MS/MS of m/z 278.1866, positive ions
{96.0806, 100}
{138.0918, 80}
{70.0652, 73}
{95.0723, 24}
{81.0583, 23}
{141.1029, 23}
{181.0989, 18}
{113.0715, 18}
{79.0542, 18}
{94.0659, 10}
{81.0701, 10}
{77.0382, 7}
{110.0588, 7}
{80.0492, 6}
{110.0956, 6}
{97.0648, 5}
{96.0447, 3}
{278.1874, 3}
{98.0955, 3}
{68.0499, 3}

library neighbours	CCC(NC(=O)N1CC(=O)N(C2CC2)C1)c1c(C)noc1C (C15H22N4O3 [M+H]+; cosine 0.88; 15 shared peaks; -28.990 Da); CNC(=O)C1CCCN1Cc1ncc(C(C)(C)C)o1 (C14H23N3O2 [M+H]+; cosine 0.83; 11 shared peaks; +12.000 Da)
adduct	[M+H-H2O]+
formula	C15H25N3O3
fragments	181.0989 C9H13N2O2+, 141.1029 C7H13N2O+, 138.0918 C8H12NO+, 113.0715 C5H9N2O+, 96.0806 C6H10N+, 95.0723 C6H9N+, 81.0583 C5H7N+, 70.0652 C4H8N+
smiles	Cc1noc(C)c1C(C)CNC(=O)NC1(CCO)CCC1
instrument	Bruker timsTOF Pro 2
collision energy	40 eV
ccs	159.7
